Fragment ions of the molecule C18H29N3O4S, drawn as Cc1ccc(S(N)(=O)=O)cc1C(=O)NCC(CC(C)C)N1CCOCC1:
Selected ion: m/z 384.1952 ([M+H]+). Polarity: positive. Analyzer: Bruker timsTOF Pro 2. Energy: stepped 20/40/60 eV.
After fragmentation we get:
STRONG (30-100%)	198.0228,384.1959
MEDIUM (5-30%)	89.0387,106.0654,107.0493,134.0605,170.0279,200.0201,215.0491,297.1272
WEAK (0-5%)	79.0545,83.0857,88.0758,100.0759,117.0338,153.0009
Ion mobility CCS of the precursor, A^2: 198.6
